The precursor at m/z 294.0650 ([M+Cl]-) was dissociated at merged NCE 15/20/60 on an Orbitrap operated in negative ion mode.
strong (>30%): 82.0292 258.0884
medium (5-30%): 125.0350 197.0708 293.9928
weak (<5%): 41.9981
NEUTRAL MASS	259.0957
PRECURSOR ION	C13H13ClN3O3-
FRAGMENTS	258.0884 C13H12N3O3-, 125.0350 C5H5N2O2-, 41.9981 CNO-
NEUTRAL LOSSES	ClH (hydrogen chloride) to 258.0884
DIAGNOSTIC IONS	41.9981 = cyanate
FORMULA	C13H13N3O3
RDBE	9
GROUPS	ketone; aniline nitrogen; benzene ring; pyrimidine
SMILES	CC(=O)c1c(N)n(Cc2ccccc2)c(=O)[nH]c1=O
NAME	5-acetyl-6-amino-1-benzylpyrimidine-2,4(1H,3H)-dione
